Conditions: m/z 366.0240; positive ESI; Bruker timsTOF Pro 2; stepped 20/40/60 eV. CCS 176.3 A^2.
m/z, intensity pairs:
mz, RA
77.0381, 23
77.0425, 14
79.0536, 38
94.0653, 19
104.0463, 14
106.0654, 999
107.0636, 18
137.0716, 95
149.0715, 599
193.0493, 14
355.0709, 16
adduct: [M+H]+
neutral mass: 365.0175
formula: C15H13BrFN3O2
name: 2-bromo-N-{[4-(carbamoylamino)phenyl]methyl}-5-fluorobenzamide
smiles: NC(=O)Nc1ccc(CNC(=O)c2cc(F)ccc2Br)cc1
